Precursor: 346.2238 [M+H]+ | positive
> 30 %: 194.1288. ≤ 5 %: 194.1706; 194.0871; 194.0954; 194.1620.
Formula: C18H27N5O2
Give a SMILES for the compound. Cc1nc(CN2CCC(COc3ccc(C(C)(C)C)nn3)CC2)no1
MS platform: Orbitrap ID-X
CE: NCE 15
